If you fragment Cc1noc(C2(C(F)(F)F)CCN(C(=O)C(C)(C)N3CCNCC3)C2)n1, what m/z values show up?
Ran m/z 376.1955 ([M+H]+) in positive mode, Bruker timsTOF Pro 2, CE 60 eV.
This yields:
              Mass Relative intensity                ion
========================================================
           70.0653                  5             C4H8N+
           84.0812                 19            C5H10N+
           85.0765                  5            C4H9N2+
           98.0972                  7            C6H12N+
          112.1005                  2           C6H12N2+
          127.1240                100           C7H15N2+
Collision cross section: 184.0
